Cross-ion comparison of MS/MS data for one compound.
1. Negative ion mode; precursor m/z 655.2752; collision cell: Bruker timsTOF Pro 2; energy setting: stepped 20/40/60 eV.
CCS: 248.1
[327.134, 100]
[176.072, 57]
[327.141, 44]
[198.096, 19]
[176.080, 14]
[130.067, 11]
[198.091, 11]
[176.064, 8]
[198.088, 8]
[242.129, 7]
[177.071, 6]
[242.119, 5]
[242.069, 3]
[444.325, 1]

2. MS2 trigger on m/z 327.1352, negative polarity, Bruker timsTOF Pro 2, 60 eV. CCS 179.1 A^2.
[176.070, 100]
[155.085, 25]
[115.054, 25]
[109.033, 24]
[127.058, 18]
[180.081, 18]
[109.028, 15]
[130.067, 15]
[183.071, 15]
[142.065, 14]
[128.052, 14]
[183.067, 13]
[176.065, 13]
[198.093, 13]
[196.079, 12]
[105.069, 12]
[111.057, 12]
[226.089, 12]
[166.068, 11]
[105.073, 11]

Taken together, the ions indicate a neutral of 328.1412 from 655.2752 as [2M-H]-, 328.1425 from 327.1352 as [M-H]-.
1. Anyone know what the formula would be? C18H20N2O4
2. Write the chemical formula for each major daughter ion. from the [M-H]- precursor, 198.093 C13H12NO-; 183.071 C12H9NO-; 130.067 C9H8N-; 128.052 C9H6N-; 127.058 C10H7-
3. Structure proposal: Cc1noc(C)c1C(C)C(=O)N1Cc2ccccc2CC1C(=O)O
4. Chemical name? 2-[2-(3,5-dimethyl-1,2-oxazol-4-yl)propanoyl]-1,2,3,4-tetrahydroisoquinoline-3-carboxylic acid
